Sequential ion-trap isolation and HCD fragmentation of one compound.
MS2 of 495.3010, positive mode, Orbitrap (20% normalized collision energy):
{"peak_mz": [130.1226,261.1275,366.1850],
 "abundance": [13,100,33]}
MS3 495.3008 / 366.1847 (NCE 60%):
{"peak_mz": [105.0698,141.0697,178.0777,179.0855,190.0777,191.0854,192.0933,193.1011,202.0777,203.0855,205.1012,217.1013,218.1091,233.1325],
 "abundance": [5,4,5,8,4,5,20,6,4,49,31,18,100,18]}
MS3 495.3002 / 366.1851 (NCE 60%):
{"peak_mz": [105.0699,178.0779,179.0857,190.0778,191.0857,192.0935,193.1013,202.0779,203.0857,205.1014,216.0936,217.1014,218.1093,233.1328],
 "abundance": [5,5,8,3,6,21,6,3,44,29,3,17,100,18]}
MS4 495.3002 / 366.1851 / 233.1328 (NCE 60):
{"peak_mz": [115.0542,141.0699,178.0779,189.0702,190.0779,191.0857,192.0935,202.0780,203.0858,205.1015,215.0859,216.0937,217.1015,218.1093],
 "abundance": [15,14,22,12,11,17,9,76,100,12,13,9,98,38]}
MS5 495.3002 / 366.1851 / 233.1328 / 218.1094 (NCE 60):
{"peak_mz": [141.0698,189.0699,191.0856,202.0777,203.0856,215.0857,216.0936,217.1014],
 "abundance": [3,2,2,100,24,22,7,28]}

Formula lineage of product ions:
C33H39N2O2+, minus C7H15NO gives C26H24NO+, minus C8H7NO gives C18H17+, minus CH3 gives C17H14+
Which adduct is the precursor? [M]+. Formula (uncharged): C33H39N2O2+. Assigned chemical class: Anilides. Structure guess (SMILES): Cc1ccc(-c2ccc3c(c2)C=C(C(=O)Nc2ccc(C[N+](C)(C)C4CCOCC4)cc2)CCC3)cc1.
